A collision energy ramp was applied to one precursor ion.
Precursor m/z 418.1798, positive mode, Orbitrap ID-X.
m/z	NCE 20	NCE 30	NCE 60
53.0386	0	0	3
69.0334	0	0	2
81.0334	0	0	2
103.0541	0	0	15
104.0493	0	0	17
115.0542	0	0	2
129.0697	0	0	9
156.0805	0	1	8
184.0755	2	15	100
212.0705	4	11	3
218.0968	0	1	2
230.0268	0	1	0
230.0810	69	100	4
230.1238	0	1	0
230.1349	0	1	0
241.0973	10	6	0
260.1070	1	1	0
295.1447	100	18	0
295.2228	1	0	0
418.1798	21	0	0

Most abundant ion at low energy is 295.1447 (C18H19N2O2+); at high energy it is 184.0755 (C12H10NO+).
Note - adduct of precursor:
[M+H]+
Neutral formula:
C21H27N3O4S
Deduced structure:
CCS(=O)(=O)N(C)C1CCN(C(=O)c2nc(-c3ccccc3)oc2C2CC2)CC1
